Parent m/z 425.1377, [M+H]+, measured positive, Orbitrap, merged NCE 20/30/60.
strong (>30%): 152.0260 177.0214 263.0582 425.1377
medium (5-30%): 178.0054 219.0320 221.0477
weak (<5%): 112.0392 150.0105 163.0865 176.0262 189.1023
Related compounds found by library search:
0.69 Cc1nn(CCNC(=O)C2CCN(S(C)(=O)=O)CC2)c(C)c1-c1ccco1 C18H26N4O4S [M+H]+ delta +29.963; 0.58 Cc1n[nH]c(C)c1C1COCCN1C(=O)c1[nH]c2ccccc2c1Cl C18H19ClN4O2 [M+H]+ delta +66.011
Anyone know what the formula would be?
C22H21ClN4O3
Peak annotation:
263.0582 C13H12ClN2O2+, 177.0214 C9H6ClN2+, 152.0260 C8H7ClN+
How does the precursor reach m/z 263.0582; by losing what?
C9H10N2O
Functional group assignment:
amide; benzene ring; furan; pyrazole; aryl chloride
Elucidated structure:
Cc1nn(CCNC(=O)c2c(-c3ccccc3Cl)noc2C)c(C)c1-c1ccco1
